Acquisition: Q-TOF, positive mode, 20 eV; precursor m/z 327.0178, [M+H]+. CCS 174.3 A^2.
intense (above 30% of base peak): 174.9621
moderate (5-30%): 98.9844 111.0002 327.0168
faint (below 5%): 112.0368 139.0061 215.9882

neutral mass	326.0104
precursor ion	C11H11ClF3N2O2S+
fragments	174.9621 C6H4ClO2S+, 112.0368 C3H5F3N+
formula	C11H10ClF3N2O2S
rdbe	6
groups	nitrile, sulfonamide, benzene ring, trifluoromethyl, aryl chloride
smiles	N#CCCN(CC(F)(F)F)S(=O)(=O)c1ccc(Cl)cc1
name	4-chloro-N-(2-cyanoethyl)-N-(2,2,2-trifluoroethyl)benzene-1-sulfonamide
